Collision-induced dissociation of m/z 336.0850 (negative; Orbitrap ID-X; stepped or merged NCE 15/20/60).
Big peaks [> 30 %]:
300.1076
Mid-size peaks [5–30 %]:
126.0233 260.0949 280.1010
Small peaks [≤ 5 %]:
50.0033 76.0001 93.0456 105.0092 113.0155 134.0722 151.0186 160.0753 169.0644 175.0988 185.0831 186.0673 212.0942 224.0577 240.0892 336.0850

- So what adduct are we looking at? [M+Cl]-
- What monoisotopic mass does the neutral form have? 301.1150
- What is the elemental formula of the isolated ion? C12H14ClF3N5O-
- Best-fit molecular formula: C12H14F3N5O
- What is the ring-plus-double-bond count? 7
- SMILES: Cc1nn(C)c(C)c1-c1cc(C(=O)NCC(F)(F)F)[nH]n1
